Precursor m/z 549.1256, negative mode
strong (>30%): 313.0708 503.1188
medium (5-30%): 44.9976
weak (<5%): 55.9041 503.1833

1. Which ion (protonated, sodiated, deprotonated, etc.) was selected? [M+HCOO]-
2. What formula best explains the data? C24H24O12
3. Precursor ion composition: C25H25O14-
4. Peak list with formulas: 503.1188 C24H23O12-; 313.0708 C17H13O6-; 44.9976 CHO2-
5. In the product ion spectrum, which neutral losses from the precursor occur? CH2O2 (formic acid from the adduct) to 503.1188
6. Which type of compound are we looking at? Flavonoids
7. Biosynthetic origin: Shikimates and Phenylpropanoids; Flavonoids
8. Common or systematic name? Comanthosid A
9. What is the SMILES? COC(=O)C1OC(Oc2cc3oc(-c4ccc(OC)cc4)cc(=O)c3c(O)c2OC)C(O)C(O)C1O
10. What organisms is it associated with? Comanthosphace japonica
11. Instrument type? Orbitrap ID-X
12. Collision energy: NCE 15%
